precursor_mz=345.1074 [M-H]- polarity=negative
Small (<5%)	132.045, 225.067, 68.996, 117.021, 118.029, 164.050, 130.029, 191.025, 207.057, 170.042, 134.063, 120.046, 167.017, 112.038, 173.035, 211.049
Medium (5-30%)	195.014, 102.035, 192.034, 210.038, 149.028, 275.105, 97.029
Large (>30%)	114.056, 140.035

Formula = C15H17F3N2O4
Fragments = 275.105 C14H15N2O4-; 210.038 C7H7F3NO3-; 195.014 C9H3F2NO2-; 140.035 C6H6NO3-; 114.056 C5H8NO2-
Smiles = COc1ccc(C(NC(=O)NC2CC(C(=O)O)C2)C(F)(F)F)cc1
Instrument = Bruker timsTOF Pro 2
Collision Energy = 40 eV
Ccs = 176.9
